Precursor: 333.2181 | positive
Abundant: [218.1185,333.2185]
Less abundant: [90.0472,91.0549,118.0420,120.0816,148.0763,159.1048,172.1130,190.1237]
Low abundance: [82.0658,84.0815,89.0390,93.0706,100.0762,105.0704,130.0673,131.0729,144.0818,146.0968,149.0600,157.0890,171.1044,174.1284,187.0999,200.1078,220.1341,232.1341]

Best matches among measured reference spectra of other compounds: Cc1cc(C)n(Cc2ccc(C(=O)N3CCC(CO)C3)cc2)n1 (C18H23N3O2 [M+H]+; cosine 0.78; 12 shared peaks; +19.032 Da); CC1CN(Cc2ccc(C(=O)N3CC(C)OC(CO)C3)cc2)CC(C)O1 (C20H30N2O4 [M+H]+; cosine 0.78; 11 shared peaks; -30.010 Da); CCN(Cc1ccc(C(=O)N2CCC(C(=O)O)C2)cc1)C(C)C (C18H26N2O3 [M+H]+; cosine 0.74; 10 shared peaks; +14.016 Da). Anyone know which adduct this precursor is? [M+H]+. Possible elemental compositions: C12H28N8OS (+0.4 ppm), C19H28N2O3 (+2.5 ppm), C18H33ClO3 (-3.0 ppm), C14H26F2N6O (-8.4 ppm), C16H29F5O (-9.1 ppm); 19 CHNOPSFCl formulas within 10 ppm. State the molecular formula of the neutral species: C19H28N2O3. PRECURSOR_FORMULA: C19H29N2O3+. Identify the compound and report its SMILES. c1(CN2CC(C)OC(C)C2)ccc(C(=O)N2CCCC2CO)cc1. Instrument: Bruker timsTOF Pro 2. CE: 20/40/60 eV combined. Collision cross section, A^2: 191.2.
